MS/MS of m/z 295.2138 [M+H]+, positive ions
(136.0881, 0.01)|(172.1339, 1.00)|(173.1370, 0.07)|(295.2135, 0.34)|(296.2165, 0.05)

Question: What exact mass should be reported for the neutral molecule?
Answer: 294.2056
Question: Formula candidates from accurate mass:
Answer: C12H27FN4O3 (-0.7 ppm), C15H26N4O2 (+3.2 ppm), C10H24F2N8 (-9.1 ppm); 10 CHNOPSFCl formulas within 10 ppm
Question: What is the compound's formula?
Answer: C15H26N4O2
Question: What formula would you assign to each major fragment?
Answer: 172.1339 C9H18NO2+
Question: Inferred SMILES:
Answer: C1(C)(C)CN(Cc2nnc(C3CC3)n2C)CC(COC)O1
Question: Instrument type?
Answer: Bruker timsTOF Pro 2
Question: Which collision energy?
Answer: 20 eV
Question: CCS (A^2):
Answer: 172.3
